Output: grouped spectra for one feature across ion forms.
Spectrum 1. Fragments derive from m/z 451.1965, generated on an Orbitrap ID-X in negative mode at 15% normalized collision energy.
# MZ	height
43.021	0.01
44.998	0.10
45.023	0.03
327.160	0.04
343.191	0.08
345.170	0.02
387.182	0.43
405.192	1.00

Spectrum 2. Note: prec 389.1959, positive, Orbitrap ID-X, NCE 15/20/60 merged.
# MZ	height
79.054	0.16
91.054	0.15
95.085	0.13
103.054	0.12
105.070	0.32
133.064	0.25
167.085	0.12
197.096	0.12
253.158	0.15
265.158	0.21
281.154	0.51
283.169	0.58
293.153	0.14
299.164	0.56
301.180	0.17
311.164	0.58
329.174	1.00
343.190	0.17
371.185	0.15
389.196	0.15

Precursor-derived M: 406.1983 from 451.1965 as [M+HCOO]-, 406.1992 from 389.1959 as [M+H-H2O]+.
Formula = C22H30O7
Fragments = from the [M+H-H2O]+ precursor, 329.174 C20H25O4+, 311.164 C20H23O3+, 299.164 C19H23O3+, 283.169 C19H23O2+, 281.154 C19H21O2+
Class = Prenol lipids
Smiles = O=C1C(=C)C2CCC3C45COC(O)(C(O)C4C(C)(C)CCC5OC(C)=O)C13C2O
Name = Lasiokaurin
Main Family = Lamiaceae
